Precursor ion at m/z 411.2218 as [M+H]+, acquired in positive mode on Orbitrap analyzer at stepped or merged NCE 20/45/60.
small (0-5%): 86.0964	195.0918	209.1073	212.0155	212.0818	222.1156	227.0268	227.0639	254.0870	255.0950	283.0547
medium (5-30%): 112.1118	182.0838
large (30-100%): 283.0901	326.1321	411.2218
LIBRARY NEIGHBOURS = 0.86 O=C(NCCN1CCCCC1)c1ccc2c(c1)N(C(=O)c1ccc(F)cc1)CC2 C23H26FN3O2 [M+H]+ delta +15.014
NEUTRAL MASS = 410.2140
CANDIDATE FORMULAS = C23H30N4OS (+1.2 ppm), C20H31FN4O2S (-1.6 ppm), C20H37ClFO3P (-1.9 ppm), C19H38O5S2 (-3.8 ppm); 44 CHNOPSFCl formulas within 5 ppm
FORMULA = C23H30N4OS
FRAGMENTS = 326.1321 C18H20N3OS+; 283.0901 C16H15N2OS+; 182.0838 C12H10N2+
NEUTRAL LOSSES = C5H11N (piperidine) to 326.1321
NAME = N-[2-(PIPERIDIN-1-YL)ETHYL]-4-[6-(THIOMORPHOLIN-4-YL)PYRIDIN-3-YL]BENZAMIDE
SMILES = O=C(NCCN1CCCCC1)c1ccc(-c2ccc(N3CCSCC3)nc2)cc1
